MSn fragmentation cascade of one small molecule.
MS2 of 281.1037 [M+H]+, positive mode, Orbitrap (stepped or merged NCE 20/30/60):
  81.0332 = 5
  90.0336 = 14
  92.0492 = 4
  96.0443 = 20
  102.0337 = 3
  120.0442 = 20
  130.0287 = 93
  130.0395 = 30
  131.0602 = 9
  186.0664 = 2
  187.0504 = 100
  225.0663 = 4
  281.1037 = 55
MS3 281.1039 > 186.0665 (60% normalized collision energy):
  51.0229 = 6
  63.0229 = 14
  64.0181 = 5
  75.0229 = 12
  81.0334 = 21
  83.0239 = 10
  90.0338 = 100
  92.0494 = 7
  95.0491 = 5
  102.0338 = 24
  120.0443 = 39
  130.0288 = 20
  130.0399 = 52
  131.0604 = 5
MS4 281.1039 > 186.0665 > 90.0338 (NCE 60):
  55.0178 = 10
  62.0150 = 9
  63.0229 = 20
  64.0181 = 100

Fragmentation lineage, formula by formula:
C15H13N4O2+ -(C5H5NO)-> C10H8N3O+ -(C4H4N2O)-> C6H4N+
1. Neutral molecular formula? C15H12N4O2
2. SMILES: Cc1noc(-c2ccccc2C(=O)Nc2ccncc2)n1
